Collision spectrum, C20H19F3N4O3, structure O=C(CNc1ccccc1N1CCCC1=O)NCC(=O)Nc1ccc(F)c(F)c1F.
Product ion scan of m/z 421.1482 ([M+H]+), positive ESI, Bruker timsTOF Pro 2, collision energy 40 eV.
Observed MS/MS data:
228.1139  999
189.1029  722
403.1372  263
201.1031  190
161.1081  92
172.0992  85
171.0920  81
159.0922  70
199.0871  62
120.0688  56
119.0610  48
133.0764  38
246.1239  31
147.0925  24
CCS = 203.2
